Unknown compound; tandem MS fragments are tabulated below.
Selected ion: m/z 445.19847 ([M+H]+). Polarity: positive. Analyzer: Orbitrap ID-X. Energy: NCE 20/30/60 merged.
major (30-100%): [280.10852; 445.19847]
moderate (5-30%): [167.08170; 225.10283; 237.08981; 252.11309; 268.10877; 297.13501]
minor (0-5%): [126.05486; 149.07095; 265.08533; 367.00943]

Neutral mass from [M+H]+: 445.19847 - 1.0073 = 444.1912 Da.
Of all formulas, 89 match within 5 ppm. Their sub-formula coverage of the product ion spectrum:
C16H26ClFN10O2 -0.2 ppm, 93%
C15H26FN10O3P +0.2 ppm, 93%
C24H24N6O3 +0.5 ppm, 98%
C17H30ClN8O2P -1.3 ppm, 93%
C21H25FN6O4 -2.1 ppm, 98%
Fragment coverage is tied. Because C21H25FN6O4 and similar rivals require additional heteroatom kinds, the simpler C24H24N6O3 is chosen (+0.5 ppm; RDBE 16).
Peak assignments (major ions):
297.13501 C16H17N4O2+, loss of C8H8N2O
280.10852 C16H14N3O2+, loss of C8H11N3O
268.10877 C15H14N3O2+, loss of C9H11N3O
252.11309 C15H14N3O+, loss of C9H11N3O2
149.07095 C8H9N2O+, loss of C16H16N4O2
Structural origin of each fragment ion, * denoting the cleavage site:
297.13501 *N1CCc2nc3cc(-c4ccc(OC)cc4)[nH]n3c(=O)c2C1
280.10852 *CCc1nc2cc(-c3ccc(OC)cc3)[nH]n2c(=O)c1C*
149.07095 *C(=O)c1n[nH]c2c1CCCC2
Hence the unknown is COc1ccc(-c2cc3nc4c(c(=O)n3[nH]2)CN(C(=O)c2n[nH]c3c2CCCC3)CC4)cc1, corresponding to C24H24N6O3.
